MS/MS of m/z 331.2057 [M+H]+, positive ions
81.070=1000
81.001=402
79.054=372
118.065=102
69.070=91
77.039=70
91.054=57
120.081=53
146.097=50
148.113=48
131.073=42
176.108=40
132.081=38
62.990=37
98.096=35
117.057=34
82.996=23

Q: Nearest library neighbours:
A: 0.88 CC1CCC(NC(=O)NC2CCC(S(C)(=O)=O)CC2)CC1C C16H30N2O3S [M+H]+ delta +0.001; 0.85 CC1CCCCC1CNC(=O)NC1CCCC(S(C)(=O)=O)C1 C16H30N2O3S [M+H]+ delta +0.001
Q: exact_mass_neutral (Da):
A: 330.1977
Q: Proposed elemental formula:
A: C16H30N2O3S
Q: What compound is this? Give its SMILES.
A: CCC1CCCCC1NC(=O)NC1CCC(S(C)(=O)=O)CC1
Q: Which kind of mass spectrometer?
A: Bruker timsTOF Pro 2
Q: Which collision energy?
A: 60 eV
Q: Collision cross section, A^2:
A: 181.5
